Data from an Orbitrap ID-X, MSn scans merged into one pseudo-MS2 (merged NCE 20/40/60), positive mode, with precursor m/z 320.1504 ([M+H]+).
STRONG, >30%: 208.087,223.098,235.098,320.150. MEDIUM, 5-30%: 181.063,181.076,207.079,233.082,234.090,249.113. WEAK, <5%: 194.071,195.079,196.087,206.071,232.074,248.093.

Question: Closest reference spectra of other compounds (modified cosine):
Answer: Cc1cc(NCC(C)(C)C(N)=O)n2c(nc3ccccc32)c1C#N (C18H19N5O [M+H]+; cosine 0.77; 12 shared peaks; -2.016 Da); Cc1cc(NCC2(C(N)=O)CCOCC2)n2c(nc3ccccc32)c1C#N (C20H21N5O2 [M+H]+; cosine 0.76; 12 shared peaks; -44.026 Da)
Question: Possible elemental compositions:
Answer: C10H18F5N5O (-0.1 ppm), C18H17N5O (-0.6 ppm), C17H21NO5 (+3.6 ppm), C15H23F2NO2S (+4.3 ppm); 17 CHNOPSFCl formulas within 5 ppm
Question: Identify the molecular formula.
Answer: C18H17N5O
Question: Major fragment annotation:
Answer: 235.098 C14H11N4+; 223.098 C13H11N4+; 208.087 C13H10N3+
Question: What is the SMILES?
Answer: Cc1cc(N=CN2CCOCC2)n2c(nc3ccccc32)c1C#N
Question: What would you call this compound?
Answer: 3-methyl-1-[(4-morpholinylmethylene)amino]pyrido[1,2-a]benzimidazole-4-carbonitrile
